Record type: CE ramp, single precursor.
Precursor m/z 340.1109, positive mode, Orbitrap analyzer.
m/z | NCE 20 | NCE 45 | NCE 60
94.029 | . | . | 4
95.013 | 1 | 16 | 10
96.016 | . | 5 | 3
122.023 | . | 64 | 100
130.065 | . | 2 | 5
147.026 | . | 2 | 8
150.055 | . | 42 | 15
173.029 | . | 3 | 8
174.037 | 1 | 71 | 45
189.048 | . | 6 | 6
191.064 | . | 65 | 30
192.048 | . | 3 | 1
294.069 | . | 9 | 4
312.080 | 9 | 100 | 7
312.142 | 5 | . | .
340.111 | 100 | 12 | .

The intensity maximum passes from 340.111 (C18H18N3O2S+) at low energy to 122.023 (C6H4NO2+) at high energy.
- The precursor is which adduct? [M+H]+
- What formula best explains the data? C18H17N3O2S
- 2D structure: CCOc1ccc(C(=O)NCc2cncc(-c3cccs3)c2)cn1
